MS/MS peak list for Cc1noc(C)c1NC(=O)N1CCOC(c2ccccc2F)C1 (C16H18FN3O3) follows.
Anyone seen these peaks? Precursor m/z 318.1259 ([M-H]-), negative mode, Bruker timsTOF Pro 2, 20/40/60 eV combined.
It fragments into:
{75.024, 15}
{84.046, 19}
{86.025, 5}
{95.031, 100}
{98.025, 34}
{111.056, 5}
{114.019, 6}
{123.020, 11}
{125.041, 34}
{130.066, 7}
{137.040, 32}
{138.043, 60}
{142.065, 7}
{150.072, 5}
{180.083, 42}
{191.039, 5}
{257.093, 18}
{276.116, 8}
{277.101, 19}
{318.127, 31}
Ion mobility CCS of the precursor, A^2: 177.6
